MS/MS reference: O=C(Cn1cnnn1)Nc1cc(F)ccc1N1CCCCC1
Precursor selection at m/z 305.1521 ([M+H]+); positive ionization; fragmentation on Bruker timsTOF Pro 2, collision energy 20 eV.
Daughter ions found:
INTENSE, > 30 % at m/z 193.114 [C11H14FN2+], 191.098 [C11H12FN2+], 260.120, 262.135, 220.125.
MODERATE, 5–30 % at m/z 217.114 [C13H14FN2+], 85.040, 204.105 [C12H13FN2+], 203.098 [C12H12FN2+], 205.114 [C12H14FN2+], 87.056, 277.147.
